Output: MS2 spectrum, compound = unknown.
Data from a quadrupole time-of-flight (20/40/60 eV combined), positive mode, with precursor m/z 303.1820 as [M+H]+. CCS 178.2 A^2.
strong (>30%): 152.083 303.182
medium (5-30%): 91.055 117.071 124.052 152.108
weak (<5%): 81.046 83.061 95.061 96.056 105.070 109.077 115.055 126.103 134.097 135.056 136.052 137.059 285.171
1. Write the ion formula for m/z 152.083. C7H10N3O+
2. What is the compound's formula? C16H22N4O2
3. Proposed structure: CCc1nn(C)cc1NC(=O)NC(CO)Cc1ccccc1
